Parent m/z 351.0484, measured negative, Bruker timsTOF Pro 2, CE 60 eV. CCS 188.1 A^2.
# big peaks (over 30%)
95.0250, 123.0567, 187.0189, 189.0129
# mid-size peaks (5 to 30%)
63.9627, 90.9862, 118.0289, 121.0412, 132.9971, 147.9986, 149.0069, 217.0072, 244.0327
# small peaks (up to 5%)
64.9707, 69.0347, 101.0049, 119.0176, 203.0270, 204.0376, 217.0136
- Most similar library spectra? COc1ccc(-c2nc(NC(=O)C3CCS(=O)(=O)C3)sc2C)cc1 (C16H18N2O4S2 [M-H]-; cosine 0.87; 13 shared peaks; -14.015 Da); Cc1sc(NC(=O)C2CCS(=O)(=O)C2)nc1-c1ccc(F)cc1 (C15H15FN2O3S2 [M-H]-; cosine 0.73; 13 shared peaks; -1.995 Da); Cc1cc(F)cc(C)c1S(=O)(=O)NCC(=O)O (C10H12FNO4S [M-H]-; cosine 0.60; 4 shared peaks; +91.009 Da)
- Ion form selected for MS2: [M-H]-
- Formulas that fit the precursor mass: C15H16N2O4S2 (+1.5 ppm), C9H18FO11P (-4.0 ppm), C9H17N6O3PS2 (+4.4 ppm), C15H19ClF2OS2 (+6.5 ppm), C19H12O7 (-7.5 ppm); 142 CHNOPSFCl formulas within 10 ppm
- Formula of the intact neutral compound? C15H16N2O4S2
- Assigned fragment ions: 189.0129 C9H5N2OS-; 90.9862 C2H3O2S-; 63.9627 O2S-
- What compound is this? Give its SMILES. COc1ccc(-c2csc(NC(=O)C3CCS(=O)(=O)C3)n2)cc1
- Can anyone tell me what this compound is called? N-[4-(4-methoxyphenyl)-1,3-thiazol-2-yl]-1,1-dioxo-1lambda6-thiolane-3-carboxamide
